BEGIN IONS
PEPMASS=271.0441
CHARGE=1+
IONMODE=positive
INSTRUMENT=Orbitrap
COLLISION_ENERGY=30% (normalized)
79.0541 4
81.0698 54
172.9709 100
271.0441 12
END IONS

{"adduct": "[M+H]+", "formula": "C11H15BrN2O", "groups": "alcohol, pyridine, aryl bromide", "smiles": "OC1CCC(Nc2ccc(Br)cn2)CC1"}
